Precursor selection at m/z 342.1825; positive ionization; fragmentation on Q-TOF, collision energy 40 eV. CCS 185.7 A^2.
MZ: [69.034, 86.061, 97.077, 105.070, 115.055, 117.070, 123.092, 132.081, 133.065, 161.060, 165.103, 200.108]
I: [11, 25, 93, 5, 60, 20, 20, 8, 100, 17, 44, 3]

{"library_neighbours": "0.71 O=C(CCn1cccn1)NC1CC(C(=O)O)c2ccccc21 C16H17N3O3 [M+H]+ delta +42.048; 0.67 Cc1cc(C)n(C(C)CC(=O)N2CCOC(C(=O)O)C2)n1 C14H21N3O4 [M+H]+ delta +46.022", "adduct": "[M+H]+", "candidate_formulas": "C19H23N3O3 (+3.8 ppm), C14H29FNO5P (-4.4 ppm), C15H27F3NO2P (+6.1 ppm), C14H24ClN7O (+6.3 ppm), C19H26ClF2N (+8.9 ppm); 40 CHNOPSFCl formulas within 10 ppm", "formula": "C19H23N3O3", "fragments": "165.103 C9H13N2O+, 133.065 C9H9O+, 115.055 C9H7+, 97.077 C5H9N2+, 86.061 C4H8NO+", "smiles": "Cc1cc(C)nn1C(C)CC(=O)NC1CC(C(=O)O)c2ccccc21"}
